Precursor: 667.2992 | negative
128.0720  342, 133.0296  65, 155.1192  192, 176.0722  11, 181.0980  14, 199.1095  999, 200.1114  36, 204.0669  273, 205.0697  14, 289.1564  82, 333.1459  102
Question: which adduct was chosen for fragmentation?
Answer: [2M-H]-
Question: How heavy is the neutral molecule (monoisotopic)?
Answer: 334.1529
Question: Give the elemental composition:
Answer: C17H22N2O5
Question: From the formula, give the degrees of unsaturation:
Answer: 8
Question: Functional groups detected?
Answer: carboxylic acid, amide, phenol, benzene ring, piperidine
Question: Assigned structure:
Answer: CN(CC(=O)N1CCCC(C(=O)O)C1)C(=O)Cc1ccc(O)cc1
Question: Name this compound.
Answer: 1-{2-[2-(4-hydroxyphenyl)-N-methylacetamido]acetyl}piperidine-3-carboxylic acid
Question: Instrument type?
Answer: Bruker timsTOF Pro 2
Question: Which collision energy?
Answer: 60 eV
Question: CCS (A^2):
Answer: 249.6
